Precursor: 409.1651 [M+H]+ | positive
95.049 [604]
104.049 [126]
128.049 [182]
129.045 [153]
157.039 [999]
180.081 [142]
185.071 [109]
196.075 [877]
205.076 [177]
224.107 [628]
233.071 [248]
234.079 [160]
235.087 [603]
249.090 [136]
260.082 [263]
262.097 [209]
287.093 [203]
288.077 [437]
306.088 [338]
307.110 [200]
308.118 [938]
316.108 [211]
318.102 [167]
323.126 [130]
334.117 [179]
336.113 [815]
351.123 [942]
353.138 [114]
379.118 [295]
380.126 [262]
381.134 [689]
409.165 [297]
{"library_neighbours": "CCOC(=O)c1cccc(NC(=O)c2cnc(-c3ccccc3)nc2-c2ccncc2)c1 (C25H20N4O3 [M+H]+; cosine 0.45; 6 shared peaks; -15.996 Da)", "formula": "C25H20N4O2", "fragments": "381.134 C23H17N4O2+, 380.126 C23H16N4O2+, 379.118 C23H15N4O2+, 351.123 C22H15N4O+, 316.108 C19H14N3O2+, 288.077 C17H10N3O2+, 287.093 C17H11N4O+, 95.049 C6H7O+", "smiles": "CCOc1ccc(-n2nc3c(=O)[nH]nc(-c4ccccc4)c3c2-c2ccccc2)cc1", "instrument": "Orbitrap ID-X", "collision_energy": "60% (normalized)"}
